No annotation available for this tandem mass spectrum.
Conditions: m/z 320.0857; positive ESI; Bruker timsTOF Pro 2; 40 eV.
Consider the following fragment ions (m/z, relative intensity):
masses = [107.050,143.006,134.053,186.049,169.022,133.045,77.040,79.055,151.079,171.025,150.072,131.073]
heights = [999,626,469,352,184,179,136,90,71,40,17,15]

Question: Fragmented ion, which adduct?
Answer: [M+H]+
Question: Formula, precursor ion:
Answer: C17H16ClFNO2+
Question: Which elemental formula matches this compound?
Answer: C17H15ClFNO2
Question: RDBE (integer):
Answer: 10
Question: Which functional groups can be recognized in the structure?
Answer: amide, phenol, benzene ring, aryl fluoride, aryl chloride
Question: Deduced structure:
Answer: c1(O)ccccc1CC(=O)NC1CC1c1ccc(Cl)c(F)c1
Question: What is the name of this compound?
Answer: N-[(1R,2S)-2-(4-chloro-3-fluorophenyl)cyclopropyl]-2-(2-hydroxyphenyl)acetamide
